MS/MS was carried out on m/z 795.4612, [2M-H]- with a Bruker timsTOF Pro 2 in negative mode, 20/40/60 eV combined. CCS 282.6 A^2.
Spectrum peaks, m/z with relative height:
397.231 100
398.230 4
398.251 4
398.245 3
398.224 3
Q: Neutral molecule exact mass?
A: 398.2352
Q: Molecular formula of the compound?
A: C19H34N4O3S
